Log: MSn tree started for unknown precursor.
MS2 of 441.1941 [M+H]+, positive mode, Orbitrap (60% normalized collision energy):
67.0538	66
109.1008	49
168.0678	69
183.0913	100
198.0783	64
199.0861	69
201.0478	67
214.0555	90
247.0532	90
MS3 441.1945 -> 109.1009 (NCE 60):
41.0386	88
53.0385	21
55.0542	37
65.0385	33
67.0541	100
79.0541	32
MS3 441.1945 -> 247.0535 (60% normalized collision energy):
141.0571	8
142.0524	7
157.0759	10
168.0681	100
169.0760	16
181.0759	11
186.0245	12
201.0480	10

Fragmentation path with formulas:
C23H29N4O3S+ -(C15H16N4O3S)-> C8H13+
C23H29N4O3S+ -(C11H18N2O)-> C12H11N2O2S+
FORMULA	C23H28N4O3S
SMILES	C(CNC(=O)CN1CN(c2ccc(C)cc2)c2ncccc2S1(=O)=O)C1=CCCCC1
